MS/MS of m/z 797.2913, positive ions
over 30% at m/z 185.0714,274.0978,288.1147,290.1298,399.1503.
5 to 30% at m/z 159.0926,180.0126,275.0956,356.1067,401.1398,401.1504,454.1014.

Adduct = [2M+H]+
Formula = C20H22N4O3S
Fragments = 290.1298 C18H16N3O+, 274.0978 C17H12N3O+, 185.0714 C11H9N2O+, 159.0926 C10H11N2+
Smiles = Cc1ccc(S(=O)(=O)N(C)C)cc1NC(=O)c1cnn(-c2ccccc2C)c1
Instrument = Bruker timsTOF Pro 2
Collision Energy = 60 eV
Ccs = 276.5
